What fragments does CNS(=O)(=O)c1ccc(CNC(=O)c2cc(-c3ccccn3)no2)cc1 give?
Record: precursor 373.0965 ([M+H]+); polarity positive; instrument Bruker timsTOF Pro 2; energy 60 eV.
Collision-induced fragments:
77.039	0.08
78.034	0.29
89.039	0.10
91.055	0.08
105.045	0.12
117.045	0.12
120.081	1.00
180.081	0.16
